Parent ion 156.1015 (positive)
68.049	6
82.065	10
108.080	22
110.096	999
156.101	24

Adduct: [M+H]+
Candidate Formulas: C8H13NO2 (-2.6 ppm)
Formula: C8H13NO2
Groups: carboxylic acid, tertiary amine, pyrrolidine
Smiles: O=C(O)C12CCCN1CCC2
Instrument: Orbitrap ID-X
Collision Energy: NCE 45%
